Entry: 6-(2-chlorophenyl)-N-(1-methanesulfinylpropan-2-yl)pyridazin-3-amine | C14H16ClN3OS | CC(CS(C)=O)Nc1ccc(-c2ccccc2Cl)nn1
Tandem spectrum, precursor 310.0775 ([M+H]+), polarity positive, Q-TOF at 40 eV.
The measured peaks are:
large [30-100%]:
246.080,206.049,244.064,205.047,177.035
medium [5-30%]:
230.049,170.076,189.023,232.065,191.038,218.052,204.039
CCS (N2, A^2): 171.6
